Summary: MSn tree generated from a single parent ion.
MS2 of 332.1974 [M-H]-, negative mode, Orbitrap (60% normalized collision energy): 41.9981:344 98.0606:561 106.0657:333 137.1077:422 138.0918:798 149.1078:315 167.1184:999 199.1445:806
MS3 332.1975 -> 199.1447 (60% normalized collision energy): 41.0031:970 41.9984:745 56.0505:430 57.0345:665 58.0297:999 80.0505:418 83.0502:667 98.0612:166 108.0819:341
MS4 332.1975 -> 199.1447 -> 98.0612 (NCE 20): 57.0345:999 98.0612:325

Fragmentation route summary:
C18H26N3O3- -(C8H7NO)-> C10H19N2O2- -(C5H11NO)-> C5H8NO-
Question: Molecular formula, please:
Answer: C18H27N3O3
Question: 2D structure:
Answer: COCC(C)NC(=O)C1CCCN(C(=O)Nc2cccc(C)c2)C1
